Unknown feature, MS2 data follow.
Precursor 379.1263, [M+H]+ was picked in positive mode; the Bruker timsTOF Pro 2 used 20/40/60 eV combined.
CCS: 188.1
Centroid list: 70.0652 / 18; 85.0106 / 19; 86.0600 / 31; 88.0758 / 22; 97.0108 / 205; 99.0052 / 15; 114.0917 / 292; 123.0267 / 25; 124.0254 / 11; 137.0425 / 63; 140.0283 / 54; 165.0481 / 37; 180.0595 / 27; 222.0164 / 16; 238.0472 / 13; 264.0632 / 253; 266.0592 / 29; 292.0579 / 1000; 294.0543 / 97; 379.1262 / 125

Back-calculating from [M+H]+, 379.1263 - 1.0073 yields a neutral mass of 378.1190 Da.
Mass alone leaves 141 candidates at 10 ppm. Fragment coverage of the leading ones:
C19H17F3N2O3 -0.3 ppm, 94%
C15H16F2N8S +0.9 ppm, 94%
C17H22N4O2S2 +1.6 ppm, 94%
Coverage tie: C17H22N4O2S2 and C19H17F3N2O3. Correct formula C17H22N4O2S2, mass error +1.6 ppm, RDBE 9.
What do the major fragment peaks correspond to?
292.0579 C13H14N3OS2+, loss of morpholine (C4H9NO)
264.0632 C12H14N3S2+, loss of C5H9NO2
140.0283 C5H6N3S+, loss of C12H17NO2S
114.0917 C6H12NO+, loss of C11H11N3OS2
97.0108 C5H5S+, loss of C12H18N4O2S
The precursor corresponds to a C17H22N4O2S2 species with structure c1csc(Cc2nnc(SC(C)C(=O)N3CCOCC3)n2C2CC2)c1.
